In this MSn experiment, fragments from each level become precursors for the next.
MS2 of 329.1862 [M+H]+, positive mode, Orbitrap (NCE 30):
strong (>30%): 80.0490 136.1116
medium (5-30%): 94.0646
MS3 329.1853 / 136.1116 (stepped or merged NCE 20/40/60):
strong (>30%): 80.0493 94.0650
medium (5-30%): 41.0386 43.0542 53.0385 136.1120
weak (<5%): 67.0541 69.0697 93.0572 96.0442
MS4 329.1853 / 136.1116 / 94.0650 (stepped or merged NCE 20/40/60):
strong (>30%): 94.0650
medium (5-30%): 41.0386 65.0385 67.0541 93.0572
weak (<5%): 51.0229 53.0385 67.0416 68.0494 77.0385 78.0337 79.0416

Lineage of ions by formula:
C19H25N2O3+, minus C10H11NO3 gives C9H14N+, minus C3H6 gives C6H8N+
1. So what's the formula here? C19H24N2O3
2. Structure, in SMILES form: n1(C(CC(C)C)C(=O)Nc2ccc3c(c2)OCCCO3)cccc1
